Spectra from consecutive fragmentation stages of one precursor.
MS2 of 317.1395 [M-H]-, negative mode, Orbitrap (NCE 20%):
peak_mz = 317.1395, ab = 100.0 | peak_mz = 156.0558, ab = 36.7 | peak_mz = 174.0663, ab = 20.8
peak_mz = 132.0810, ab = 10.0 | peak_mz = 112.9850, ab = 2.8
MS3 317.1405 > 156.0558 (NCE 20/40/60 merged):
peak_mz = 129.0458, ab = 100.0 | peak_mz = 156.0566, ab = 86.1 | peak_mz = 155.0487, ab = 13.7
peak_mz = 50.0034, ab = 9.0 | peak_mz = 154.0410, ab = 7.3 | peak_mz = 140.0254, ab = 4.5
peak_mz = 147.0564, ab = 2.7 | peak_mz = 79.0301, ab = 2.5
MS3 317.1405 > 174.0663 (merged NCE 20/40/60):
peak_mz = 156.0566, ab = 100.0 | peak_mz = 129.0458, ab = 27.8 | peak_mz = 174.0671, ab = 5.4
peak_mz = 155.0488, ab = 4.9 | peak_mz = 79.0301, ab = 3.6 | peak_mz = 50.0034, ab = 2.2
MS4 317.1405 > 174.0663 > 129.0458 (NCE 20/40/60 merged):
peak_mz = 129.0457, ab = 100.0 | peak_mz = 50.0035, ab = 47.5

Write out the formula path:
C19H17N4O- -(C10H11NO)-> C9H6N3-
Q: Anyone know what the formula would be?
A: C19H18N4O
Q: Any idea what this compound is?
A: N-[(3,4-DIMETHYLPHENYL)METHYL]-6-(PYRIMIDIN-5-YL)PYRIDINE-3-CARBOXAMIDE
Q: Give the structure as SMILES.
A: Cc1ccc(CNC(=O)c2ccc(-c3cncnc3)nc2)cc1C
